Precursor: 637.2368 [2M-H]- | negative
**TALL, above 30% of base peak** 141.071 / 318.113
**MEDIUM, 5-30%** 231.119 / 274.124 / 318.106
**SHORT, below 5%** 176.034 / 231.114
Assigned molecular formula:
C20H17NO3
What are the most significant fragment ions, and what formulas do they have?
318.113 C20H16NO3-, 274.124 C19H16NO-, 141.071 C11H9-
Annotated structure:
O=C(Cc1cccc2ccccc12)NCc1ccc(C(=O)O)cc1
Which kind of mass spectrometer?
Bruker timsTOF Pro 2
Which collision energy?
60 eV
Collision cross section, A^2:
248.2
